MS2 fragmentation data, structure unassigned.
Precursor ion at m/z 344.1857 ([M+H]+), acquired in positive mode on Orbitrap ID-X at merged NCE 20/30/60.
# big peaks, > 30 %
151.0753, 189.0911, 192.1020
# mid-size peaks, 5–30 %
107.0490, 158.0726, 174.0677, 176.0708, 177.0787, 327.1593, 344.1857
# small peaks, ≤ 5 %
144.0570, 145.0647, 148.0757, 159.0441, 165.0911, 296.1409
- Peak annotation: 327.1593 C20H23O4+; 192.1020 C11H14NO2+; 189.0911 C12H13O2+; 177.0787 C10H11NO2+; 176.0708 C10H10NO2+; 174.0677 C11H10O2+; 158.0726 C11H10O+; 151.0753 C9H11O2+
- Informative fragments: 107.0490 = hydroxybenzyl
- MolecularFormula: C20H25NO4
- Functional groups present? methoxy; secondary amine; benzene ring
- What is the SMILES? C1(Cc2ccc(OC)c(OC)c2)NCCc2cc(OC)c(OC)cc21
- What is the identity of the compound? Tetrahydropapaverine
